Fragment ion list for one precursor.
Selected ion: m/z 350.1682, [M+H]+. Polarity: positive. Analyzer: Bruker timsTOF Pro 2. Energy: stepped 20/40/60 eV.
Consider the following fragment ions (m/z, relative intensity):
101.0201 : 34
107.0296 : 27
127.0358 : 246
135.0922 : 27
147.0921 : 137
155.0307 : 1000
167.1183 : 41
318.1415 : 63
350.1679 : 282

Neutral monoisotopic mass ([M+H]+): 350.1682 - 1.0073 = 349.1609 Da
Of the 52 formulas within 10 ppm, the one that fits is C18H21F2N3O2 (+2.1 ppm, RDBE 9).
Given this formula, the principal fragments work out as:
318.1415 C17H18F2N3O+, loss of methanol (CH4O)
167.1183 C9H15N2O+, loss of C9H7F2NO
155.0307 C8H5F2O+, loss of C10H17N3O
147.0921 C9H11N2+, loss of C9H11F2NO2
127.0358 C7H5F2+, loss of C11H17N3O2
Suggested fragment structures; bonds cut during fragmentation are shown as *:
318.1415 *CC1CN(C(=O)c2cc(C)c(F)cc2F)CC1c1cnn(C)c1
155.0307 *C(=O)c1cc(C)c(F)cc1F
127.0358 *c1cc(C)c(F)cc1F
Note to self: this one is COCC1CN(C(=O)c2cc(C)c(F)cc2F)CC1c1cnn(C)c1, C18H21F2N3O2.
